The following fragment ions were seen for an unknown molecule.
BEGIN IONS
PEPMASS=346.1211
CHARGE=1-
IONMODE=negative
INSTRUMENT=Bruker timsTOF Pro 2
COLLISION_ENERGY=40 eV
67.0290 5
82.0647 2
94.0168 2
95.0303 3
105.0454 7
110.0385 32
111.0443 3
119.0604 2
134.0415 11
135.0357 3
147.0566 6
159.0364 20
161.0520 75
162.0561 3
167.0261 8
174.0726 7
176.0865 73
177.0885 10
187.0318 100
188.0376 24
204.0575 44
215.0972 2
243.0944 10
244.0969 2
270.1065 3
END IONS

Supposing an [M-H]- ion, M works out to 346.1211 + 1.0073 = 347.1284 Da.
We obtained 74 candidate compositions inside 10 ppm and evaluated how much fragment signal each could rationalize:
C17H18FN3O4 +0.7 ppm, 100%
C11H22N7O2PS -2.7 ppm, 100%
C11H19FN7O3P +3.7 ppm, 95%
Coverage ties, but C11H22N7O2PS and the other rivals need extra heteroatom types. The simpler C17H18FN3O4 is right (+0.7 ppm; RDBE 10).
Which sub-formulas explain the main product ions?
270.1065 C15H13FN3O-, loss of C2H4O3
243.0944 C14H12FN2O-, loss of C3H5NO3
204.0575 C10H7FN3O-, loss of C7H10O3
187.0318 C10H4FN2O-, loss of C7H13NO3
161.0520 C9H6FN2-, loss of C8H11NO4
159.0364 C9H4FN2-, loss of C8H13NO4
67.0290 C3H3N2-, loss of C14H14FNO4
It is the C17H18FN3O4 compound drawn as COCC1(C(=O)O)CCCN1C(=O)c1cncn1-c1ccc(F)cc1.
